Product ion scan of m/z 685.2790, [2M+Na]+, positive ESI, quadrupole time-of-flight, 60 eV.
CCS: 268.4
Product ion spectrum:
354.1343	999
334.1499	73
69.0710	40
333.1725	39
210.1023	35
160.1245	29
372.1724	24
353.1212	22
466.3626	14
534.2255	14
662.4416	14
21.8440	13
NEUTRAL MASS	331.1451
FORMULA	C18H22ClN3O
FRAGMENTS	354.1343 C18H22ClN3NaO+; 210.1023 C13H12N3+; 69.0710 C5H9+
GROUPS	amide; nitrile; pyridine; aryl chloride
SMILES	N#Cc1cnc(C(=O)N2CCCC3(CCCCC3)CC2)c(Cl)c1
NAME	6-{9-azaspiro[5.6]dodecane-9-carbonyl}-5-chloropyridine-3-carbonitrile
